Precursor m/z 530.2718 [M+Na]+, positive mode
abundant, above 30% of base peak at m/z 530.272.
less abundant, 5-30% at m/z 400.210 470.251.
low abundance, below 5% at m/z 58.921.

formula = C27H41NO8
smiles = C1OC12CC(C)(O)OC(C=CC(C)=CCC1OC(C)C(NC(=O)C=CC(C)OC(C)=O)CC1C)C2O
reported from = Burkholderia thailandensis
instrument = Orbitrap ID-X
collision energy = NCE 20%
